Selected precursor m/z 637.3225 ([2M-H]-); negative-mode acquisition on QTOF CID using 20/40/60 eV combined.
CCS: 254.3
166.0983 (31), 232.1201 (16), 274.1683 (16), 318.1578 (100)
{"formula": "C15H21N5O3", "fragments": "318.1578 C15H20N5O3-; 232.1201 C11H14N5O-; 166.0983 C8H12N3O-", "groups": "carboxylic acid, amide, pyrazole", "name": "2-[3-(3-tert-butyl-1H-pyrazole-5-amido)-1H-pyrazol-1-yl]-2-methylpropanoic acid", "smiles": "CC(C)(C)c1cc(C(=O)Nc2ccn(C(C)(C)C(=O)O)n2)[nH]n1"}
